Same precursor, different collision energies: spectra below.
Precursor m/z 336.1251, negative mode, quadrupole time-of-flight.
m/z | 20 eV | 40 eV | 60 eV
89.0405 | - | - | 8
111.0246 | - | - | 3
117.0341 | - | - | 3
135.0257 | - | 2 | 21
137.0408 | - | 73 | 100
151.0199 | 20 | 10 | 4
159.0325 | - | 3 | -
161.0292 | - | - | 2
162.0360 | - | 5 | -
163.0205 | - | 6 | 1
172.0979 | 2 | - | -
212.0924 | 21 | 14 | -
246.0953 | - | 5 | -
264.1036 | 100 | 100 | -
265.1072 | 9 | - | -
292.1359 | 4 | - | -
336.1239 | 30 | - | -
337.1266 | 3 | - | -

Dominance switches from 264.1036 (C14H15FNO3-) to 137.0408 (C8H6FO-) across the collision energy range.
1. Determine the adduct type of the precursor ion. [M-H]-
2. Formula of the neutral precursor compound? C17H20FNO5
3. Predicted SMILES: O=C(O)CCN(CC1CCCO1)C(=O)C1Cc2cccc(F)c2O1
4. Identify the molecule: 3-[1-(7-fluoro-2,3-dihydro-1-benzofuran-2-yl)-N-[(oxolan-2-yl)methyl]formamido]propanoic acid
